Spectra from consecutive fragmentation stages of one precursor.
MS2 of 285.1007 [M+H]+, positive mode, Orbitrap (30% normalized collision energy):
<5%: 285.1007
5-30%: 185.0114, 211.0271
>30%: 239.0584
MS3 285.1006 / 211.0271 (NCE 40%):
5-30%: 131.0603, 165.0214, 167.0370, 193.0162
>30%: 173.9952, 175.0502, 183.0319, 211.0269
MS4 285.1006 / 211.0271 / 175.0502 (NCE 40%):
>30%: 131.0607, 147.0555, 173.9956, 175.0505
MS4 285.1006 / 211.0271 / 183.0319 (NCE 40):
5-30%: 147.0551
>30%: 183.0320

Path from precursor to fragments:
C13H18ClN2O3+, minus C4H10O gives C9H8ClN2O2+, minus ClH gives C9H7N2O2+
C13H18ClN2O3+, minus C4H10O gives C9H8ClN2O2+, minus CO gives C8H8ClN2O+
1. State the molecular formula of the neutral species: C13H17ClN2O3
2. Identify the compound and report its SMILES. C(C)OC1CCCN(c2ncc(C(=O)O)cc2Cl)C1
3. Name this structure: 5-chloro-6-(3-ethoxypiperidin-1-yl)pyridine-3-carboxylic acid
